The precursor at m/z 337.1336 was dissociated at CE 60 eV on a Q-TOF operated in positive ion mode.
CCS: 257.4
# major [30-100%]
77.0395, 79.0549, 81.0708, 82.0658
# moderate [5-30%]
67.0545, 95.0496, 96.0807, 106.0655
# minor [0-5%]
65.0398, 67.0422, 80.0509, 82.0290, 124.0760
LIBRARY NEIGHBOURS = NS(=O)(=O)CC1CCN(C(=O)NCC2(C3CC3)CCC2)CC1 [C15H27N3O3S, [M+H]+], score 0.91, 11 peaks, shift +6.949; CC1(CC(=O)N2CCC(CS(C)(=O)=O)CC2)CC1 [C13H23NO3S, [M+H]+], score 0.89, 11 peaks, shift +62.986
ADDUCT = [M+H]+
CANDIDATE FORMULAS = C15H20N4O3S (+2.1 ppm), C21H21O2P (-4.7 ppm), C17H18F2N2O3 (-6.6 ppm), C11H22F2O9 (+9.3 ppm); 65 CHNOPSFCl formulas within 10 ppm
FORMULA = C15H20N4O3S
GROUPS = sulfonamide; benzene ring; piperidine
NAME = {1-[3-(4-methylphenyl)-1,2,4-oxadiazol-5-yl]piperidin-4-yl}methanesulfonamide
SMILES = Cc1ccc(-c2noc(N3CCC(CS(N)(=O)=O)CC3)n2)cc1
